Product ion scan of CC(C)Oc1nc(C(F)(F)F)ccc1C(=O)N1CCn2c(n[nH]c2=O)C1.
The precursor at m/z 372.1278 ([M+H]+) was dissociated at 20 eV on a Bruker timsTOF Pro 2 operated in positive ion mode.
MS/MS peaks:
LARGE (above 30% of base peak) | 372.1279, 330.0812, 190.0116, 141.0776
SMALL (below 5%) | 208.0223
